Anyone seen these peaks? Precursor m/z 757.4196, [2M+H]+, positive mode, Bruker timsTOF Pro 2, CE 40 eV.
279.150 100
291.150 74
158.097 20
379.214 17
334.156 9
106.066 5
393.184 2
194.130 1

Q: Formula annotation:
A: C22H26N4O2
Q: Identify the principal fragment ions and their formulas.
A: 291.150 C19H19N2O+; 279.150 C18H19N2O+; 158.097 C11H12N+
Q: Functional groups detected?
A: amide; urea; benzene ring; indole
Q: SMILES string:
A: CCNC(=O)NCc1ccc(NC(=O)Cc2cn(CC)c3ccccc23)cc1
Q: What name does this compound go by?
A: 2-(1-ethyl-1H-indol-3-yl)-N-(4-{[(ethylcarbamoyl)amino]methyl}phenyl)acetamide
